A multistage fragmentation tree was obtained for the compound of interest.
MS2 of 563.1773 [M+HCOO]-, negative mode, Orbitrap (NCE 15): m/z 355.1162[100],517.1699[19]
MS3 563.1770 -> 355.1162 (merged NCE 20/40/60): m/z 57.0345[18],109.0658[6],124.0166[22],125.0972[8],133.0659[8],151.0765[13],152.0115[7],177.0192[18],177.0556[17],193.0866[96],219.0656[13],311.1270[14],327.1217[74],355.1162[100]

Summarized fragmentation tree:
C27H31O13- -(C7H12O7)-> C20H19O6-
{"formula": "C26H30O11", "class": "Flavonoid glycosides", "np_class": "Shikimates and Phenylpropanoids > Flavonoids", "name": "Phellamurin", "smiles": "CC(C)=CCc1c(OC2OC(CO)C(O)C(O)C2O)cc(O)c2c1OC(c1ccc(O)cc1)C(O)C2=O"}
